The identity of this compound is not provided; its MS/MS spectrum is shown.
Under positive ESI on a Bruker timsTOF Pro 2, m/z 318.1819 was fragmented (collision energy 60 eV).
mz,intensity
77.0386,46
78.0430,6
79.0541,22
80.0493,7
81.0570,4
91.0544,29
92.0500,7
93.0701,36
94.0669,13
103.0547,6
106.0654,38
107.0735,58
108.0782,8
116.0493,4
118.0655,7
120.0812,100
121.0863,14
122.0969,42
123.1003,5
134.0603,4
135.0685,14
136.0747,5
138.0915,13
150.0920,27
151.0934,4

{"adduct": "[M+H]+", "formula": "C17H23N3O3", "smiles": "COc1nc(C)cc(C)c1CNC(=O)C1CC(=O)N(C2CC2)C1"}
